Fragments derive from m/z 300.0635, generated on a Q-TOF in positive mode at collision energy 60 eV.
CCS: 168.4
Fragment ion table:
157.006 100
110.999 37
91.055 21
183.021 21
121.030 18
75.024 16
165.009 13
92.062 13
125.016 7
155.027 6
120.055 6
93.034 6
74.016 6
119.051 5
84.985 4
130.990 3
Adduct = [M+H]+
Fragments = 157.006 C7H6ClO2+; 110.999 C6H4Cl+; 91.055 C7H7+
Diagnostic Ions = 125.016 = chlorobenzyl, 91.055 = benzyl/tropylium
Formula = C13H14ClNO5
Smiles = CN(CC(=O)O)C(=O)Cc1cc(Cl)c2c(c1)OCCO2
